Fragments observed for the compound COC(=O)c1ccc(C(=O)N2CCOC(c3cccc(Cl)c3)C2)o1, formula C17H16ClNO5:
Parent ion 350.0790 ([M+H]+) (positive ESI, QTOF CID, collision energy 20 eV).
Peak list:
peak 72.0451 42, peak 145.0895 45, peak 153.0191 546, peak 163.0326 42, peak 180.0580 545, peak 196.0615 185, peak 197.0457 588, peak 231.0217 496, peak 263.0472 89, peak 318.0529 219, peak 332.0682 95, peak 350.0794 1000
Collision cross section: 184.2
